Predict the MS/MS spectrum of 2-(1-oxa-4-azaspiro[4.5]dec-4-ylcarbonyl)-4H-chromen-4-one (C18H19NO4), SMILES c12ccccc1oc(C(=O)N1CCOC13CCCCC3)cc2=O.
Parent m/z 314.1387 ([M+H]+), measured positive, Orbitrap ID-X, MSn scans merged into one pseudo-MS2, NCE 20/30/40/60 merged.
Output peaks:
**LARGE** 89.038; 216.066
**MEDIUM** 117.033; 145.028; 161.060; 172.039; 188.071; 314.139
**SMALL** 68.049; 77.038; 91.054; 105.033; 121.028; 147.044; 173.023
